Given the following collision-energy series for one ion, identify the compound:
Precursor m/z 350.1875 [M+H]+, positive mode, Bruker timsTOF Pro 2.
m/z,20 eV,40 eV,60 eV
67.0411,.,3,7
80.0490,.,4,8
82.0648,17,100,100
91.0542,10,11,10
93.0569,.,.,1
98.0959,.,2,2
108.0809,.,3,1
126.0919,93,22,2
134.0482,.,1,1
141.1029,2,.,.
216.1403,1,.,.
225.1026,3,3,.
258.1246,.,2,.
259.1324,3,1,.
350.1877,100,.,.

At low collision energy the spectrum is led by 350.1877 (C21H24N3O2+); at high energy, 82.0648 (C5H8N+) takes over.
{"formula": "C21H23N3O2", "smiles": "c1ccc(COc2ccc(-c3noc(CCC4CCNC4)n3)cc2)cc1"}
